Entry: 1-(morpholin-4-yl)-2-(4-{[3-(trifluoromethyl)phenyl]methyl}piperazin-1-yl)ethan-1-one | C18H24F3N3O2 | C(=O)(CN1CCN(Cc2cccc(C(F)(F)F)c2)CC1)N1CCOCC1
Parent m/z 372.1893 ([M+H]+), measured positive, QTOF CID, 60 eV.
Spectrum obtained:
70.0654:10 97.0764:4 98.0841:11 109.0451:6 133.0452:3 159.0422:100 212.0683:3 214.0846:9
CCS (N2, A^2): 185.1
